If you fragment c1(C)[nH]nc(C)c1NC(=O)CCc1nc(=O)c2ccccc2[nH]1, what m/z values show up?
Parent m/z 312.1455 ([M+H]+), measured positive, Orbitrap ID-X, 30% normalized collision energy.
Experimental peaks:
tall (> 30 %): 112.087 / 201.066
medium (5–30 %): 173.071
short (≤ 5 %): 95.060 / 294.135
